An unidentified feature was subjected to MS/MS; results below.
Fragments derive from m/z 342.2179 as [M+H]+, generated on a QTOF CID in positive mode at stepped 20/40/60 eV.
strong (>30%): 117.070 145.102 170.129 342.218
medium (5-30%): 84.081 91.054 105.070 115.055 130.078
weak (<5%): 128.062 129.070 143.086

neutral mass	341.2103
precursor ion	C20H28N3O2+
fragments	170.129 C8H16N3O+; 145.102 C11H13+; 117.070 C9H9+
diagnostic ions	84.081 = tetrahydropyridinium (piperidine type)
formula	C20H27N3O2
rdbe	9
groups	amide; urea; benzene ring; piperidine
smiles	Cc1cccc(C2(C(=O)N3CCCC(N4CCNC4=O)C3)CCC2)c1
name	1-{1-[1-(3-methylphenyl)cyclobutanecarbonyl]piperidin-3-yl}imidazolidin-2-one
